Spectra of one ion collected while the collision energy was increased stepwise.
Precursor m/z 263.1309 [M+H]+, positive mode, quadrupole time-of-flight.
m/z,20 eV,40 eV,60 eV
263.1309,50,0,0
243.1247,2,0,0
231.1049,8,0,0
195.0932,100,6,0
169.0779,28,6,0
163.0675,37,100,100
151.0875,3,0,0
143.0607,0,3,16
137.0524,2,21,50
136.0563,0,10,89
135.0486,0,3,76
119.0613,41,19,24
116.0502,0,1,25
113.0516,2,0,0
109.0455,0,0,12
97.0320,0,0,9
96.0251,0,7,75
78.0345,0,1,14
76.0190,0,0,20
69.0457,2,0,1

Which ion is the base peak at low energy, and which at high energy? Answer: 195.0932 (C10H12FN2O+) and 163.0675 (C9H8FN2+), respectively.
Formula	C13H15FN4O
Smiles	COC1CC(c2ncc[nH]2)N(c2ncccc2F)C1
